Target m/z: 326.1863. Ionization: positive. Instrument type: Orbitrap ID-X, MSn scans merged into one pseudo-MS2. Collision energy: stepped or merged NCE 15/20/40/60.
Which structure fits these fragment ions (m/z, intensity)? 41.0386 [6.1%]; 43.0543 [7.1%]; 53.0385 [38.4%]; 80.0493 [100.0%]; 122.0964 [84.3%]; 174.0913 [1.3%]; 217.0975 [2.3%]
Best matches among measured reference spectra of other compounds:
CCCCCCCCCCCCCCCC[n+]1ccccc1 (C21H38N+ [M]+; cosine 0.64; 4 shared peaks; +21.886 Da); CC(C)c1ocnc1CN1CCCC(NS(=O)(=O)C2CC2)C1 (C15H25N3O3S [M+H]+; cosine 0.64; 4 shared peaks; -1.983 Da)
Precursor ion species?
[M+H]+
Which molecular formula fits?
C19H23N3O2
Peak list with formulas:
122.0964 C8H12N+, 80.0493 C5H6N+, 43.0543 C3H7+
Total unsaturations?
10
SMILES:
CC(C)n1cccc1CNC(=O)COc1cccc2c1ccn2C
Which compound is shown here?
EiM08-38372
